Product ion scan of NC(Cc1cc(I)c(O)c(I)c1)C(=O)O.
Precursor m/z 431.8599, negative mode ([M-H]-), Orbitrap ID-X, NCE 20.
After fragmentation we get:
strong (>30%): 126.9043
medium (5-30%): 431.8603 259.9570
weak (<5%): 386.8389 370.8438
